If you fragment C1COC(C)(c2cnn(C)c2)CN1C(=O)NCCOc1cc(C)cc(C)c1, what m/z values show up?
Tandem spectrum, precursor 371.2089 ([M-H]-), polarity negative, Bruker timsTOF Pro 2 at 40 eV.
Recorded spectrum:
Big peaks, over 30%: 121.065 [C8H9O-]
Mid-size peaks, 5 to 30%: 106.042 / 144.081 [C10H10N-] / 188.069
